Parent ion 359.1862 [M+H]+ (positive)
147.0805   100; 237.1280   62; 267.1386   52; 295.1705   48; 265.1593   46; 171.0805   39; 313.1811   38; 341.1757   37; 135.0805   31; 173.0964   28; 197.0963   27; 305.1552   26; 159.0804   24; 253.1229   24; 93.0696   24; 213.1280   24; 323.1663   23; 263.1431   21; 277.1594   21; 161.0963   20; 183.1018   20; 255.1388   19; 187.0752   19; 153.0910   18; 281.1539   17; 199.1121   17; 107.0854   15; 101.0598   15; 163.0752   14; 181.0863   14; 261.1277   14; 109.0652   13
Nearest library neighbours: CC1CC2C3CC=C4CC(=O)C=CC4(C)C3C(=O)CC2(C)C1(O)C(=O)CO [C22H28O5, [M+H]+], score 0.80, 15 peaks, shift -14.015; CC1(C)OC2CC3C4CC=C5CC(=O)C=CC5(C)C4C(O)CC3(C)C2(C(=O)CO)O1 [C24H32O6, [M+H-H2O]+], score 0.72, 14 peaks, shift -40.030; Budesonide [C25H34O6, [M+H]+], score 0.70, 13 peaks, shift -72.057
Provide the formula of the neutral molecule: C21H26O5
Can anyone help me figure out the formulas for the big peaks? 267.1386 C18H19O2+; 237.1280 C17H17O+; 147.0805 C10H11O+
Compound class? Lipids and lipid-like molecules > Steroids and steroid derivatives > Hydroxysteroids
Name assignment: prednisone
Identify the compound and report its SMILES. CC12C=CC(=O)C=C1CCC1C2C(=O)CC2(C)C1CCC2(O)C(=O)CO
Which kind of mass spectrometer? Orbitrap ID-X
Energy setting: NCE 20
